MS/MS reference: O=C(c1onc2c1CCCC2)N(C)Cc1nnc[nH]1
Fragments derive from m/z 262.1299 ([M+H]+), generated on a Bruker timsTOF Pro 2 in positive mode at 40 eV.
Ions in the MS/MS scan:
67.0547: 11.0 | 70.0403: 14.1 | 77.0391: 9.3 | 80.0134: 67.0 | 81.0338: 8.7 |
82.0403: 68.9 | 94.0654: 30.4 | 96.0809: 5.8 | 111.0553: 4.0 | 113.0826: 6.0 |
122.0605: 29.8 | 124.0635: 5.7 | 124.0754: 4.1 | 139.0497: 5.4 | 150.0554: 100.0 |
181.0975: 11.0
Ion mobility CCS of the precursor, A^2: 164.3
